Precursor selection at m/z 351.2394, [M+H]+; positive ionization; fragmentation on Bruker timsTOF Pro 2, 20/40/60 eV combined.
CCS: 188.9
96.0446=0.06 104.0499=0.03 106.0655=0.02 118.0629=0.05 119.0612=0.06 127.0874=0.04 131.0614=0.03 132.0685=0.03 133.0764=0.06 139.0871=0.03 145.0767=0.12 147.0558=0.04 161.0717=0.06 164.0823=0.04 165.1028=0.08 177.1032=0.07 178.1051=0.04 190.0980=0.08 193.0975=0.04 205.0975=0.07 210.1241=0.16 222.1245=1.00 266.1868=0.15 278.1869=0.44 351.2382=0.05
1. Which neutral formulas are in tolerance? C18H30N4O3 (+0.9 ppm), C16H32F2N4S (+1.6 ppm), C16H35N2O4P (-3.8 ppm), C18H30F4N2 (-6.8 ppm); 20 CHNOPSFCl formulas within 10 ppm
2. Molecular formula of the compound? C18H30N4O3
3. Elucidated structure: CCC(=O)NCC1CC(=O)N(C(C)(C)C)C1c1cnn(CCOC)c1
